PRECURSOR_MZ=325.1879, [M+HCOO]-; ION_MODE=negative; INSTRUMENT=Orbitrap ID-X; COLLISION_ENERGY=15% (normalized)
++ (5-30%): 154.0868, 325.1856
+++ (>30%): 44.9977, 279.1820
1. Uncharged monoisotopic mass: 280.1899
2. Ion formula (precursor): C15H25N4O4-
3. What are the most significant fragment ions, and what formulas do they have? 279.1820 C14H23N4O2-, 154.0868 C8H12NO2-
4. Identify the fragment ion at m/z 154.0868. C8H12NO2-
5. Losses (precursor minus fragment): CH2O2 (formic acid from the adduct) to 279.1820
6. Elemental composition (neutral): C14H24N4O2
7. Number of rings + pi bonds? 5
8. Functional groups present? alcohol; urea; pyrazole
9. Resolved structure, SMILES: CCc1nn(C)cc1NC(=O)NCC1(O)CCCCC1
